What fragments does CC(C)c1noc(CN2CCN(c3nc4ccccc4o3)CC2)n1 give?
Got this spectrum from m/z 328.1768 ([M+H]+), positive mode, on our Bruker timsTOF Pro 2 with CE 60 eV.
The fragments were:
big peaks (>30%)	161.0717 [C9H9N2O+] / 135.0568 [C7H7N2O+] / 134.0609
mid-size peaks (5-30%)	82.0662 [C5H8N+] / 80.0512 [C5H6N+] / 187.0876 [C11H11N2O+] / 173.0718 [C10H9N2O+] / 93.0347 / 91.0555 / 147.0560 [C8H7N2O+] / 117.0581 / 120.0454 [C7H6NO+]
CCS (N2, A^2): 185.3
